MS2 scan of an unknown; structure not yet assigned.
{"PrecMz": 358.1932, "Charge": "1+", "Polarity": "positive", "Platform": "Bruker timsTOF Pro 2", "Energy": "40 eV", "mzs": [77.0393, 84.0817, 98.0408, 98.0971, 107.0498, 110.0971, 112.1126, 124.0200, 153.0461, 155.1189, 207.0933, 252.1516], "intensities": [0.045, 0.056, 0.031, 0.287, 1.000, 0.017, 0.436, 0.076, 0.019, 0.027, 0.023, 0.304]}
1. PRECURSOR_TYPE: [M+H]+
2. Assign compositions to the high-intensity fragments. 252.1516 C13H19FN3O+, 124.0200 C6H3FNO+, 112.1126 C7H14N+, 98.0971 C6H12N+, 84.0817 C5H10N+
3. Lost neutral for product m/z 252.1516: C7H6O
4. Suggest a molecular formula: C20H24FN3O2
5. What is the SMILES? N1(CC)CCCC1CN(Cc1ccc(O)cc1)C(=O)c1ccncc1F
